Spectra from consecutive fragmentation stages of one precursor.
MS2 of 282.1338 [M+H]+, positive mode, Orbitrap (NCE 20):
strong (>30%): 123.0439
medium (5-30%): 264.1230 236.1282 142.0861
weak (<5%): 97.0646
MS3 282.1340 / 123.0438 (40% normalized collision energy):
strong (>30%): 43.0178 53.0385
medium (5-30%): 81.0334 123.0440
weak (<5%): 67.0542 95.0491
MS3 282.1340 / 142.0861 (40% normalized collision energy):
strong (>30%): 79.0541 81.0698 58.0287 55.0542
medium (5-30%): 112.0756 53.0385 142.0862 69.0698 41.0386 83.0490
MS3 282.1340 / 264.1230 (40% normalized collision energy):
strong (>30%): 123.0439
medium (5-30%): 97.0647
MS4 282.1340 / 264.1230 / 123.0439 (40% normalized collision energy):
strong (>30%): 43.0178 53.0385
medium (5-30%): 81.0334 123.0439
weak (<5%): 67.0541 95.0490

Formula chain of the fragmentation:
C14H20NO5+, minus C7H13NO3 gives C7H7O2+
C14H20NO5+, minus C7H8O3 gives C7H12NO2+
C14H20NO5+, minus H2O gives C14H18NO4+, minus C7H11NO2 gives C7H7O2+
FORMULA: C14H19NO5
SMILES: Cc1cc(C(=O)NCC2(C(=O)O)CCOCC2)c(C)o1
